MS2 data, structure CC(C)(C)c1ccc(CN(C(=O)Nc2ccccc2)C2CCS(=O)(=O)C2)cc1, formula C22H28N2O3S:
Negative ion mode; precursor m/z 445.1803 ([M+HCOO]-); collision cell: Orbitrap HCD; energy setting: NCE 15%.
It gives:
tall [over 30%] at m/z 281.1648 [C18H21N2O-].
medium [5 to 30%] at m/z 92.0501 [C6H6N-], 399.1740 [C22H27N2O3S-].
